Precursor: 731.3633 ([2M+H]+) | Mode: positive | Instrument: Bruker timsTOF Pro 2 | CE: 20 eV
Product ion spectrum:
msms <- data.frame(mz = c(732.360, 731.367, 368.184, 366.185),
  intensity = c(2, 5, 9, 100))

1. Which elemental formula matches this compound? C18H27N3O3S
2. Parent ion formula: C36H55N6O6S2+
3. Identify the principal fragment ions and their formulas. 366.185 C18H28N3O3S+
4. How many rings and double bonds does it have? 7
